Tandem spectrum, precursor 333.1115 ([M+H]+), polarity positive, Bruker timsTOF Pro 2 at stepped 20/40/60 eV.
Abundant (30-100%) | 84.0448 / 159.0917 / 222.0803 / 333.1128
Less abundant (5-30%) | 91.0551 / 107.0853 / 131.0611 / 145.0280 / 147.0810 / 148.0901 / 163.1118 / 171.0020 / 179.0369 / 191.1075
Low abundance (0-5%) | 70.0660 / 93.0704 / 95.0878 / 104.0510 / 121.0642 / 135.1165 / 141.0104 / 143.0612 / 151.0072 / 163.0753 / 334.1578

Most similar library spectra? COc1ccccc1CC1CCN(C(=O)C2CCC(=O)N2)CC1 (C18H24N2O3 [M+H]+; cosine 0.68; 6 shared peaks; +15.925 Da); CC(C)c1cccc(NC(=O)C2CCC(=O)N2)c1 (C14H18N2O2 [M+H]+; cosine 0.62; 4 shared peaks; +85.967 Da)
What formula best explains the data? C16H17ClN4O2
Give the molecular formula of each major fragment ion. 222.0803 C11H13ClN3+, 179.0369 C9H8ClN2+, 159.0917 C10H11N2+, 143.0612 C9H7N2+, 131.0611 C8H7N2+, 121.0642 C8H9O+, 84.0448 C4H6NO+, 70.0660 C4H8N+
Informative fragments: 70.0660 = pyrrolinium (proline/pyrrolidine immonium)
What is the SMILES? N1(C(=O)C2CCC(=O)N2)CCN(c2ccc(C#N)cc2Cl)CC1
